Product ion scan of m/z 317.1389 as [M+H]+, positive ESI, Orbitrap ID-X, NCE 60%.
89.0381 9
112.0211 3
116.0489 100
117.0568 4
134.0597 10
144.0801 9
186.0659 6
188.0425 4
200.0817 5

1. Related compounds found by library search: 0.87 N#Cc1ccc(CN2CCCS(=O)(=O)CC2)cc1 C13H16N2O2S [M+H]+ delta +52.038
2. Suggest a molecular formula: C19H16N4O
3. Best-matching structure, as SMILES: N#Cc1ccccc1Cn1nc(C2CC2)n(-c2ccccc2)c1=O
